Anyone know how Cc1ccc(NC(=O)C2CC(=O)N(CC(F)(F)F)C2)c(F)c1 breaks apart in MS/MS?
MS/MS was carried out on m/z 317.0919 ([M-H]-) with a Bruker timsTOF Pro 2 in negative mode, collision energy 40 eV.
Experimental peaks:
103.9956 [3.4] [C3F2NO-] 104.0516 [4.5] 112.0206 [9.7] [C5H3FNO-] 124.0571 [29.1] [C7H7FN-] 132.0459 [100.0] [C8H6NO-] 140.0160 [7.3] 152.0154 [2.1] [C7H3FNO2-] 157.0534 [2.9] [C10H7NO-] 158.0614 [25.4] [C10H8NO-] 160.0211 [6.6] [C6H4F2NO2-] 160.0278 [2.1] 172.0211 [4.2] [C7H4F2NO2-] 172.0769 [12.5] [C11H10NO-] 186.0574 [10.3] [C11H8NO2-] 206.0621 [3.4] [C11H9FNO2-] 209.0725 [6.6] [C13H9N2O-]
CCS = 170.5
